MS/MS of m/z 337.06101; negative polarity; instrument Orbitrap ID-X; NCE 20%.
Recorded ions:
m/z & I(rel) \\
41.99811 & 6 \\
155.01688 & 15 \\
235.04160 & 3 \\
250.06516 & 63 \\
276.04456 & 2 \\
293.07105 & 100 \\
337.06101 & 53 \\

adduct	[M-H]-
neutral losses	CO2 (carbon dioxide) to 293.07105
formula	C13H14N4O5S
smiles	Cc1cc(S(=O)(=O)Nc2cnn(CC(N)=O)c2)ccc1C(=O)O
